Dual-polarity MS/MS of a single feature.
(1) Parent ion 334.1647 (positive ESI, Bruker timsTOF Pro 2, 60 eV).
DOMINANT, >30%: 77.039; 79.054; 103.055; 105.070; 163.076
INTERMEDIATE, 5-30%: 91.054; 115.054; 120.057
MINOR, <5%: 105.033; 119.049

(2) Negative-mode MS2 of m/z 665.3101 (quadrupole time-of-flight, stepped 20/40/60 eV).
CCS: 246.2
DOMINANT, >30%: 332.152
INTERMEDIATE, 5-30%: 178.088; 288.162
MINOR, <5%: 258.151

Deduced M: 333.1574 from 334.1647 as [M+H]+; 333.1587 from 665.3101 as [2M-H]-.
{"formula": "C18H23NO5", "fragments": "from the [M+H]+ precursor, 163.076 C10H11O2+; 105.070 C8H9+; 103.055 C8H7+; 79.054 C6H7+; 77.039 C6H5+", "smiles": "COc1c(C)cc(C(=O)N2CC3COCCC3(C(=O)O)C2)cc1C", "name": "(3aS,7aS)-2-(4-methoxy-3,5-dimethylbenzoyl)-octahydropyrano[3,4-c]pyrrole-7a-carboxylic acid"}
